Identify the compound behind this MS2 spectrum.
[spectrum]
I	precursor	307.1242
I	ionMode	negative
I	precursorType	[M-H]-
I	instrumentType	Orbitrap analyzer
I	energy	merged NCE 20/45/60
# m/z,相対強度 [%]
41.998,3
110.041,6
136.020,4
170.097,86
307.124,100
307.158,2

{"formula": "C19H17FN2O", "smiles": "CCc1nc2ccccc2c(C(=O)Nc2ccc(F)cc2)c1C"}
